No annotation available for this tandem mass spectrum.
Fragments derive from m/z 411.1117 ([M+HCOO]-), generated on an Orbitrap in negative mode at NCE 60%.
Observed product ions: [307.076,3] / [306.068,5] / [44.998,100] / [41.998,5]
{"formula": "C21H19ClN2O2", "smiles": "COc1ccc(Cc2ccc(NC(N)=O)cc2)cc1-c1cccc(Cl)c1"}
